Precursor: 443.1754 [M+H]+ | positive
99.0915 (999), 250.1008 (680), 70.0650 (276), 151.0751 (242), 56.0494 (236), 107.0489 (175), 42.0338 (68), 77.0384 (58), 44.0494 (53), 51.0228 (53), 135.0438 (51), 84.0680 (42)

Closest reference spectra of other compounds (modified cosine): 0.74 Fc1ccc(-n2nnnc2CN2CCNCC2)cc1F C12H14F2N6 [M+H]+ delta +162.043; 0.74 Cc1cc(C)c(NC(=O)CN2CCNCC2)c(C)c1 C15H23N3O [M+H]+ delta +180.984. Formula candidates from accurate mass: C22H26N4O4S (+1.5 ppm), C14H22F4N8O4 (-4.3 ppm), C15H28F6N4S2 (+4.9 ppm); 111 CHNOPSFCl formulas within 5 ppm. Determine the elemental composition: C22H26N4O4S. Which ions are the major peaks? 250.1008 C12H16N3OS+, 151.0751 C9H11O2+, 107.0489 C7H7O+, 99.0915 C5H11N2+, 77.0384 C6H5+, 70.0650 C4H8N+, 56.0494 C3H6N+, 42.0338 C2H4N+. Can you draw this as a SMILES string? COc1ccc(CNC(=O)N2CCN(Cc3nc(-c4ccco4)cs3)CC2)cc1OC. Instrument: Orbitrap ID-X, MSn scans merged into one pseudo-MS2. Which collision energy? stepped or merged NCE 15/20/30/40/60.
